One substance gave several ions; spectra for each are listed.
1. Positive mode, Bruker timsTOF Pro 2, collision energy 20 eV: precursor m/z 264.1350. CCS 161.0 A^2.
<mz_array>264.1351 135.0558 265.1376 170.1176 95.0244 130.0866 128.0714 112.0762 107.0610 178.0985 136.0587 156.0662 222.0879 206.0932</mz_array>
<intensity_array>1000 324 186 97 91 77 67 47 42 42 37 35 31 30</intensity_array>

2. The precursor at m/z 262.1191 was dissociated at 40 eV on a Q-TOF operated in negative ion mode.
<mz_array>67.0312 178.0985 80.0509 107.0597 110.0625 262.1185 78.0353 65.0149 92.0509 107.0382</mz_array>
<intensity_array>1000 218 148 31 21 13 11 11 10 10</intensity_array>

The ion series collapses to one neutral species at 263.1277 from 264.1350 as [M+H]+, 263.1264 from 262.1191 as [M-H]-.
Q: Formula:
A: C13H17N3O3
Q: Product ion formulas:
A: from the [M-H]- precursor, 178.0985 C9H12N3O-, 107.0597 C6H7N2-, 80.0509 C5H6N-, 67.0312 C3H3N2-
Q: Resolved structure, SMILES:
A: O=C(O)C1CCN(C(=O)c2ccnn2C2CC2)CC1
